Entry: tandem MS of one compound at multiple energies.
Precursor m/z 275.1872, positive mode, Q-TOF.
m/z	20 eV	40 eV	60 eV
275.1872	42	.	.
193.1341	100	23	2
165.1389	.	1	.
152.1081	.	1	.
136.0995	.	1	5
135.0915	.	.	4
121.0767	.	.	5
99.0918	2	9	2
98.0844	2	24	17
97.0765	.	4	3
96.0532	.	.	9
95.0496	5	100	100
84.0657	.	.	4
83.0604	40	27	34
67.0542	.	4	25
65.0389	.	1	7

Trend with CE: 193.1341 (C11H17N2O+) dominant early, 95.0496 (C6H7O+) dominant late.
Which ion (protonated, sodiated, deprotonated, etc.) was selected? [M+H]+. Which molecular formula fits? C15H22N4O. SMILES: CN1CCN(C(=O)C2=CCCC2)CC1c1nccn1C. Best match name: 4-(cyclopent-1-ene-1-carbonyl)-1-methyl-2-(1-methyl-1H-imidazol-2-yl)piperazine.
